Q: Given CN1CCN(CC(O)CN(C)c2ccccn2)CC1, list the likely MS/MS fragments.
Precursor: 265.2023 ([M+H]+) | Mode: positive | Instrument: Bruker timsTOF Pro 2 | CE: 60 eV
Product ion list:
Mass,Rel. Int.
70.065,16.0
78.034,65.3
80.050,16.8
93.058,5.6
94.065,13.8
98.085,4.7
104.050,5.2
107.060,6.8
119.062,4.5
121.077,100.0
147.092,3.9
165.102,4.6
